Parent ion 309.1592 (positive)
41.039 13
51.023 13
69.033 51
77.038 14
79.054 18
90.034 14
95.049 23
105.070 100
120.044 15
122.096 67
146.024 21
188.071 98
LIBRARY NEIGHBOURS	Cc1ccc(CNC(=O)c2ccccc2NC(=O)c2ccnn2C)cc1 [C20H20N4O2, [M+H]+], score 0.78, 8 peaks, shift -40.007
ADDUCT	[M+H]+
FORMULA	C19H20N2O2
RDBE	11
INSTRUMENT	Orbitrap ID-X, MSn scans merged into one pseudo-MS2
COLLISION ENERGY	stepped or merged NCE 15/20/40/60
